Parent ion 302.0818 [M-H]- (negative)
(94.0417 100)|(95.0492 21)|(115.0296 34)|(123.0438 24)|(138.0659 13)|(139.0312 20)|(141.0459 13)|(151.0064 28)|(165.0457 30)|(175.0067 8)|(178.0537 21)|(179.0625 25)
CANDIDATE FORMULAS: C14H14ClN5O (+1.3 ppm), C12H10FN7O2 (+3.5 ppm), C9H22NO6PS (-4.8 ppm), C10H18N5O2PS (-9.3 ppm); 53 CHNOPSFCl formulas within 10 ppm
FORMULA: C14H14ClN5O
SMILES: COC1CN(c2cc(Cl)ccc2C#N)CC1c1c[nH]nn1
INSTRUMENT: Bruker timsTOF Pro 2
COLLISION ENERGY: 60 eV
CCS: 174.6
